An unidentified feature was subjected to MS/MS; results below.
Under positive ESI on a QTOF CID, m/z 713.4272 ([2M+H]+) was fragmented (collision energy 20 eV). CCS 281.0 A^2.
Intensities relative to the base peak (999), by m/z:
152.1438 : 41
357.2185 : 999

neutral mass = 356.2100
fragments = 357.2185 C21H29N2O3+; 152.1438 C10H18N+
formula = C21H28N2O3
smiles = CCOc1ccc(C(=O)NCC(=O)NC23CC4CC(CC(C4)C2)C3)cc1
